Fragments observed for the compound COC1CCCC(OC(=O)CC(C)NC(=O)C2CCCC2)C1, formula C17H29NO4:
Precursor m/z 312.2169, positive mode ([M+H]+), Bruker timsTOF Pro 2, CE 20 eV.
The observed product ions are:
+, up to 5%	167.1071 97.0650 79.0545
++, 5 to 30%	312.2174 140.1072 104.0708 86.0604
+++, over 30%	200.1286 182.1180 113.0965 81.0702
CCS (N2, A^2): 179.6
